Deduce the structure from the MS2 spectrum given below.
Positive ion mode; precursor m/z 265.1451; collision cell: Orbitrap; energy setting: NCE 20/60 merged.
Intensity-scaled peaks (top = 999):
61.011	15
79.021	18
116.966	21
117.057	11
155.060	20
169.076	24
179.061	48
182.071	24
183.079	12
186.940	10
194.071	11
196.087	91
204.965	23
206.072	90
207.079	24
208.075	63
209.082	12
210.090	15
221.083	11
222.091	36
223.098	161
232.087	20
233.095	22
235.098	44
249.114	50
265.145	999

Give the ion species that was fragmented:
[M+H]+
Anyone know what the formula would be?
C16H16N4
Connectivity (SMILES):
CC1CCc2nc(N)c(C#N)c(-c3cccnc3)c2C1
